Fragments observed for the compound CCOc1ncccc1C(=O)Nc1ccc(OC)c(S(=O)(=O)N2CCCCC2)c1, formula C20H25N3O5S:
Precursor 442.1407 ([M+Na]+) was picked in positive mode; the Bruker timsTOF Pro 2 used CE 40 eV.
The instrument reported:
- 442.1407 (100) C20H25N3NaO5S+
- 171.0101 (83) C7H7O3S+
- 280.0846 (41)
- 293.0938 (21)
- 173.0067 (14)
CCS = 209.3
